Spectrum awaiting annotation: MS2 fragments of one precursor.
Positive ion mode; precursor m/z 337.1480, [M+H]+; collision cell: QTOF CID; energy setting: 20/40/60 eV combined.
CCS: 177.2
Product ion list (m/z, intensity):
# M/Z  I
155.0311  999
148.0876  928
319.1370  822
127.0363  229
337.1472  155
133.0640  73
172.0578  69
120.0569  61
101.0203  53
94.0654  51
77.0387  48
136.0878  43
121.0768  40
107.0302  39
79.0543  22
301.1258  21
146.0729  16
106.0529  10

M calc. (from [M+H]+): 337.1480 - 1.0073 = 336.1407 Da
Neutral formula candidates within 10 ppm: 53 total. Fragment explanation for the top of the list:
C14H23F2N2O3P -2.1 ppm, 100%
C16H18F2N4O2 +2.8 ppm, 99%
C13H22F2N4O2S -7.2 ppm, 100%
Fragment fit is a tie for C16H18F2N4O2 and C14H23F2N2O3P. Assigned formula C16H18F2N4O2 (+2.8 ppm, RDBE 9).
Interpreting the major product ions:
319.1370 C16H17F2N4O+, loss of water (H2O)
172.0578 C8H8F2NO+, loss of C8H11N3O
155.0311 C8H5F2O+, loss of C8H14N4O
127.0363 C7H5F2+, loss of C9H14N4O2
94.0654 C6H8N+, loss of C10H11F2N3O2
77.0387 C6H5+, loss of C10H14F2N4O2; phenyl
Spectrum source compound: Cc1ccc(F)c(C(=O)NCC2CC(c3nnc[nH]3)CC2O)c1F, C16H18F2N4O2.
